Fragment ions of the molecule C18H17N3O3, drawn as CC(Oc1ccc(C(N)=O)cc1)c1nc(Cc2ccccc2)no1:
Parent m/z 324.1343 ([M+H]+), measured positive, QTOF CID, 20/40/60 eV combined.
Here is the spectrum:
<x>77.0389 91.0548 93.0340 95.0496 103.0184 106.0660 121.0292 133.0771 136.0764 138.0562 159.0923 164.0716 188.0954 307.1082 324.1346</x>
<y>12 100 10 9 14 7 44 21 14 15 11 26 12 32 25</y>
<annotation>"C6H5+" "C7H7+" "C6H5O+" "C6H7O+" "C7H3O+" "C7H8N+" "C7H5O2+" "C8H9N2+" "C8H10NO+" "C7H8NO2+" "C10H11N2+" "C9H10NO2+" "C11H12N2O+" "C18H15N2O3+" "C18H18N3O3+"</annotation>
CCS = 171.5
